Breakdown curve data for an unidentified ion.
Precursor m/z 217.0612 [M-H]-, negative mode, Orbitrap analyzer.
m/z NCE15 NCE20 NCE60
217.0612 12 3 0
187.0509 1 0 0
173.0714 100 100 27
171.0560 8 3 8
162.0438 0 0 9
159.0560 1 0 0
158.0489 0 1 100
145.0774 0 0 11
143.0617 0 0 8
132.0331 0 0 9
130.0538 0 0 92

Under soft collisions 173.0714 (C10H9N2O-) leads; under hard collisions 158.0489 (C9H6N2O-) leads.
fragments: 173.0714 C10H9N2O-, 158.0489 C9H6N2O-, 145.0774 C9H9N2-, 130.0538 C8H6N2-
formula: C11H10N2O3
smiles: O=C(O)CCc1nc2ccccc2[nH]c1=O
